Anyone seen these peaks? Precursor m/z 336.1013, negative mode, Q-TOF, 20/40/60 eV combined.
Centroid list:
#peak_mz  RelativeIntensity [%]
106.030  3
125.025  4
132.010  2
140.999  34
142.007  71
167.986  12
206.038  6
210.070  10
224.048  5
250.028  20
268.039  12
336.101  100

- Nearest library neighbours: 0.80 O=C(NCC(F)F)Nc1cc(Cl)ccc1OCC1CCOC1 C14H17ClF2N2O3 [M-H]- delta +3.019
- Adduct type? [M-H]-
- Exact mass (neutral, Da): 337.1081
- Candidate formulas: C9H22Cl2FN5O3 (+0.6 ppm), C17H20ClNO4 (+1.5 ppm), C16H20NO5P (+2.0 ppm), C14H22F2NO2PS (+2.6 ppm), C14H24ClNO4S (-8.5 ppm); 69 CHNOPSFCl formulas within 10 ppm
- Which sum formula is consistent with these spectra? C17H20ClNO4
- Fragmentation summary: 250.028 C12H9ClNO3-, 167.986 C7H3ClNO2-, 142.007 C6H5ClNO-
- Annotated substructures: carboxylic acid, amide, benzene ring, aryl chloride
- What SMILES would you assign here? c1(Cl)ccc(OC2CCCC2)c(NC(=O)C2CC(C(=O)O)C2)c1
- Name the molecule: (1s,3s)-3-{[5-chloro-2-(cyclopentyloxy)phenyl]carbamoyl}cyclobutane-1-carboxylic acid
